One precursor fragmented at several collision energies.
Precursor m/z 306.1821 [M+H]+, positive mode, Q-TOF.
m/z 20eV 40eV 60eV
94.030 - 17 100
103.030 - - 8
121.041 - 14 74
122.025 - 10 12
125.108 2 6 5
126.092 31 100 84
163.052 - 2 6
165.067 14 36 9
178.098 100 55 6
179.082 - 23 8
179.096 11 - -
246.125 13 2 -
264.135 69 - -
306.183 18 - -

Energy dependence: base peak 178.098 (C9H12N3O+) at low CE -> 94.030 (C5H4NO+) at high CE.
fragments: 264.135 C13H18N3O3+; 246.125 C13H16N3O2+; 179.082 C9H11N2O2+; 178.098 C9H12N3O+; 165.067 C8H9N2O2+; 126.092 C7H12NO+; 122.025 C6H4NO2+; 121.041 C6H5N2O+
formula: C16H23N3O3
smiles: CC(C)Oc1cccc(C(=O)N2CCN(C)C(=O)C2(C)C)n1
